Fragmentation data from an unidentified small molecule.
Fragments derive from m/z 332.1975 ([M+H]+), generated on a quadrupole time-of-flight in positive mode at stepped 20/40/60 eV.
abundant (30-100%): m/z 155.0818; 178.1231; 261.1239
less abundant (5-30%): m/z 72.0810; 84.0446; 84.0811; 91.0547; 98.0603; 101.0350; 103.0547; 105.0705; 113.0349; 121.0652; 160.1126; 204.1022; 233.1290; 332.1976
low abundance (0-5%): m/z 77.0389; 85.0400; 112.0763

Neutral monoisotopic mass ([M+H]+): 332.1975 - 1.0073 = 331.1902 Da
With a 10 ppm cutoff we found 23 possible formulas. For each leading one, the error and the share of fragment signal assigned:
C15H26FN3O4 -1.5 ppm, 71%
C18H25N3O3 +1.9 ppm, 100%
C13H26ClN7O +4.5 ppm, 85%
C12H26N7O2P +5.0 ppm, 93%
C11H22FN9O2 +6.6 ppm, 100%
Fragment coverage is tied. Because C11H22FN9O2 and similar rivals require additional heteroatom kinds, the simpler C18H25N3O3 is chosen (+1.9 ppm; RDBE 8).
Fragment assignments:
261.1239 C14H17N2O3+, loss of pyrrolidine (C4H9N)
204.1022 C12H14NO2+, loss of C6H12N2O
178.1231 C11H16NO+, loss of C7H10N2O2
155.0818 C7H11N2O2+, loss of C11H15NO
121.0652 C8H9O+, loss of C10H17N3O2
103.0547 C8H7+, loss of C10H19N3O3
101.0350 C3H5N2O2+, loss of C15H21NO
84.0811 C5H10N+, loss of C13H16N2O3
72.0810 C4H10N+, loss of C14H16N2O3
On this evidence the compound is 2-methyl-N-[2-oxo-2-(pyrrolidin-1-yl)ethyl]-6-phenylmorpholine-4-carboxamide (C18H25N3O3), SMILES CC1CN(C(=O)NCC(=O)N2CCCC2)CC(c2ccccc2)O1.
